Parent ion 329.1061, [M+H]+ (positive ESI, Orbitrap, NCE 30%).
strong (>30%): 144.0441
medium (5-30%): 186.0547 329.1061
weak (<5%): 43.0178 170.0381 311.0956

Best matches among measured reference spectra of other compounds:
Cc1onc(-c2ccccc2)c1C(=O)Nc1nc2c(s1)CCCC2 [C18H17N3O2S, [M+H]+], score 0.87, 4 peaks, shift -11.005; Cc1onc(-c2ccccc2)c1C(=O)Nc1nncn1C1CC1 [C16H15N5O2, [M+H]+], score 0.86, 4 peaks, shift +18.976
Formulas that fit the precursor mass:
C15H18ClFN2O3 (-0.5 ppm), C13H14F2N4O4 (+1.6 ppm), C16H16N4O2S (-1.7 ppm), C16H13F5N2 (-3.2 ppm), C17H17N2O3P (+3.5 ppm); 33 CHNOPSFCl formulas within 5 ppm
Formula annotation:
C16H16N4O2S
Proposed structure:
Cc1onc(-c2ccccc2)c1C(=O)Nc1nnc(C(C)C)s1
